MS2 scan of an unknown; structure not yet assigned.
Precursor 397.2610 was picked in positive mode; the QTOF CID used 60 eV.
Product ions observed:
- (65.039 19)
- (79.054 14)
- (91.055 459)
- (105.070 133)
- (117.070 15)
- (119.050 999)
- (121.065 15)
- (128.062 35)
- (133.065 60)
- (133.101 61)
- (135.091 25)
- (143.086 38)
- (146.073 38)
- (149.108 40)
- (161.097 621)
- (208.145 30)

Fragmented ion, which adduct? [M+H]+. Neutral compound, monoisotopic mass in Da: 396.2525. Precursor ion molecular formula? C23H33N4O2+. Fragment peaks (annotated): 161.097 C11H13O+; 133.101 C10H13+; 119.050 C8H7O+; 105.070 C8H9+; 91.055 C7H7+. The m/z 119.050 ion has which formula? C8H7O+. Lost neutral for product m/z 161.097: C12H20N4O. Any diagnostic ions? 91.055 = benzyl/tropylium. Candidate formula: C23H32N4O2. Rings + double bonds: 10. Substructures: lactam, secondary amine, benzene ring, pyrazole. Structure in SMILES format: Cc1nn(C)c(C)c1C1C(CNCc2cccc3c2OC(C)(C)C3)CC(=O)N1C.
